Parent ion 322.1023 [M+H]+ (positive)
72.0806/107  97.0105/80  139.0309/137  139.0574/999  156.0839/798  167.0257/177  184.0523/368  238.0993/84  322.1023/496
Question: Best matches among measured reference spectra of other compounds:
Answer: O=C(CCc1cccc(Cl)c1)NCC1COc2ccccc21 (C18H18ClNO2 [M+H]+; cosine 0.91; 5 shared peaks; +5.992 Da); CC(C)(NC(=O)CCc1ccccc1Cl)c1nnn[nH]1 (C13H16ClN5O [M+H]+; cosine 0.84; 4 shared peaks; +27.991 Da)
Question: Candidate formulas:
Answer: C17H20ClNOS (-1.2 ppm), C10H17ClFN7S (+3.6 ppm), C12H14F3N3O4 (+4.3 ppm); 29 CHNOPSFCl formulas within 5 ppm
Question: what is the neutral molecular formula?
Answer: C17H20ClNOS
Question: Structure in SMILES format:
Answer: c1sccc1C(C)(C)CNC(=O)CCc1cccc(Cl)c1
Question: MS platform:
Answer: Orbitrap ID-X
Question: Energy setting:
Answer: NCE 20
